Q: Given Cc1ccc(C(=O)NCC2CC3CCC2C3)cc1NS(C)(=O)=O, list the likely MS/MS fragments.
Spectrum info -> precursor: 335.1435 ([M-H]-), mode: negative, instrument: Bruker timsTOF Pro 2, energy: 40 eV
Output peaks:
mz[63.9620] = 75 <O2S-> / mz[76.9693] = 60 <CHO2S-> / mz[78.9851] = 810 <CH3O2S-> / mz[256.1580] = 727 <C16H20N2O-> / mz[257.1660] = 940 <C16H21N2O-> / mz[335.1438] = 1000 <C17H23N2O3S->
Collision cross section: 188.2
